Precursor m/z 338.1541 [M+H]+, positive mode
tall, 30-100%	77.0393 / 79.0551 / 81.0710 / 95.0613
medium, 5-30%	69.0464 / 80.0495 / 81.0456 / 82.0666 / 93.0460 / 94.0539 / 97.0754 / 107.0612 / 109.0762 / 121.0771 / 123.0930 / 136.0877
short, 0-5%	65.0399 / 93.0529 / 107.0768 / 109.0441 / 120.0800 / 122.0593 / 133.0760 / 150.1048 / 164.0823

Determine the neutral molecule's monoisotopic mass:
337.1460
Possible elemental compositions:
C16H23N3O3S (+2.4 ppm), C19H19F4N (+4.3 ppm), C11H24ClN7OS (+4.9 ppm), C21H23NOS (-9.5 ppm); 47 CHNOPSFCl formulas within 10 ppm
Formula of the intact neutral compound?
C16H23N3O3S
Main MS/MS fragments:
123.0930 C7H11N2+, 95.0613 C5H7N2+, 81.0710 C6H9+, 79.0551 C6H7+, 77.0393 C6H5+
Proposed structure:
C1(C2CC2)CC1C(=O)N1CCS(=O)(=O)CC1c1cnn(CC)c1
Instrument:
Bruker timsTOF Pro 2
Which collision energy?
60 eV
Collision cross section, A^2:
187.7
